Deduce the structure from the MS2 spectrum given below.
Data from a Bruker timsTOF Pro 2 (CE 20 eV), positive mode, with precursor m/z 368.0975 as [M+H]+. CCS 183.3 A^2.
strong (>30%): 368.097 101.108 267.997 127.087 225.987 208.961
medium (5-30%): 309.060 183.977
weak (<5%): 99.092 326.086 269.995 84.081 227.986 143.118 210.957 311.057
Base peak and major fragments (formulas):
267.997 C11H11BrNO2+, 225.987 C9H9BrNO+, 208.961 C9H6BrO+, 127.087 C6H11N2O+, 101.108 C5H13N2+
Assigned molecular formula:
C16H22BrN3O2
What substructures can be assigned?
amide, secondary amine, benzene ring, piperazine, aryl bromide
Annotation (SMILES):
CC(=O)NC(CC(=O)N1CCNCC1C)c1ccc(Br)cc1
